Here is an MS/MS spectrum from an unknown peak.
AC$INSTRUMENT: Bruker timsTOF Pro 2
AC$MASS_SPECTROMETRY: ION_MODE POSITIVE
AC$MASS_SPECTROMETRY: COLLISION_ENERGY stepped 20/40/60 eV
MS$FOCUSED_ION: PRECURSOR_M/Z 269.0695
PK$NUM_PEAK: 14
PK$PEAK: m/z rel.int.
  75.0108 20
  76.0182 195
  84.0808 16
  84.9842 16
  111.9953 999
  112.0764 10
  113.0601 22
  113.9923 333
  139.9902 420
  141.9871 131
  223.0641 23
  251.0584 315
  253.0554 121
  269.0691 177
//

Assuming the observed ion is [M+H]+, M is 269.0695 - 1.0073 = 268.0622 Da.
Of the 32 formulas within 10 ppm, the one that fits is C12H13ClN2O3 (+2.8 ppm, RDBE 7).
Breaking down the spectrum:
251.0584 C12H12ClN2O2+, loss of water (H2O)
139.9902 C6H3ClNO+, loss of C6H11NO2
111.9953 C5H3ClN+, loss of C7H11NO3
76.0182 C5H2N+, loss of C7H12ClNO3
Give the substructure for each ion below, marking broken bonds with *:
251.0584 *C(=O)C1CCCN(C(=O)c2ccc(Cl)cn2)C1
139.9902 *C(=O)c1ccc(Cl)cn1
111.9953 *c1ccc(Cl)cn1
76.0182 *c1ccc(*)nc1
Verdict: 1-(5-chloropyridine-2-carbonyl)piperidine-3-carboxylic acid, formula C12H13ClN2O3, SMILES C1CCN(C(=O)c2ccc(Cl)cn2)CC1C(=O)O.
This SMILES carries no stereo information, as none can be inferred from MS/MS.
